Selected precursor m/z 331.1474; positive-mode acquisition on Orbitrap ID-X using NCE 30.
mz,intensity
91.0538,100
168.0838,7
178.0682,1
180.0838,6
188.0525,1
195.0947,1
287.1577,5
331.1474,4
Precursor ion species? [M+H]+
Neutral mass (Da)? 330.1402
What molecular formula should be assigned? C18H22N2O2S
What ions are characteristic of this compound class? 91.0538 = benzyl/tropylium
Tentative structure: O=C(NCc1nc(C2CCCCC2)cs1)OCc1ccccc1
Which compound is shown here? benzyl ((4-cyclohexylthiazol-2-yl)methyl)carbamate
